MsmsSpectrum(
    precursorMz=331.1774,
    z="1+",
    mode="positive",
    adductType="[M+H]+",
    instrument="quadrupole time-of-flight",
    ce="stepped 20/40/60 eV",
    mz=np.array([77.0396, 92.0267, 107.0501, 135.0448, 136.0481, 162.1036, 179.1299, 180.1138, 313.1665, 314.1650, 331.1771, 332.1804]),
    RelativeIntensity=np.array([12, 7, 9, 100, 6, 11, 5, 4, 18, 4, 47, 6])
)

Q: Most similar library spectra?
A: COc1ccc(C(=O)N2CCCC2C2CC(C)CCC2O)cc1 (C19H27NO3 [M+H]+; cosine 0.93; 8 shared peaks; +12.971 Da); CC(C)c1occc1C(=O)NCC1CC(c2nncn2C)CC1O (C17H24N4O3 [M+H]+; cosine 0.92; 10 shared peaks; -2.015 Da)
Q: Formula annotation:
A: C17H22N4O3
Q: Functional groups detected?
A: amide, alcohol, methoxy, benzene ring
Q: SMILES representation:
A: COc1ccc(C(=O)NCC2CC(c3nncn3C)CC2O)cc1
